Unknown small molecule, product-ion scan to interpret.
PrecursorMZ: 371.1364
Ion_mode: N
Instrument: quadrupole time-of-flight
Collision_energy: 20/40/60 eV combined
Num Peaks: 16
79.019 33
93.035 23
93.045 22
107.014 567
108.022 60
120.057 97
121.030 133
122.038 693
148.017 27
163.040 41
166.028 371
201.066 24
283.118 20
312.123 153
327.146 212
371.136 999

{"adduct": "[M-H]-", "precursor_ion": "C18H19N4O5-", "formula": "C18H20N4O5", "rdbe": "11", "groups": "carboxylic acid, amide, methoxy, benzene ring, piperazine, pyrimidine", "smiles": "COc1cc(C(=O)O)ccc1OCC(=O)N1CCN(c2ncccn2)CC1"}
